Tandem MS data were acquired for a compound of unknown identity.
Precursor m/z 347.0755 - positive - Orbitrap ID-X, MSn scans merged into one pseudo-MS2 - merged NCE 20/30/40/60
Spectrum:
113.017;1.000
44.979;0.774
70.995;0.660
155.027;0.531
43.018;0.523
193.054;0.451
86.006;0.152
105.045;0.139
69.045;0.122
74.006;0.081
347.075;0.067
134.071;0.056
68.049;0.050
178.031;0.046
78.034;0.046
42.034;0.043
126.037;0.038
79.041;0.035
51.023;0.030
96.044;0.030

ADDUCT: [M+H]+
FORMULA: C14H14N6OS2
SMILES: CC(=O)Nc1nc(CSc2nnc(-c3ccncc3)n2C)cs1
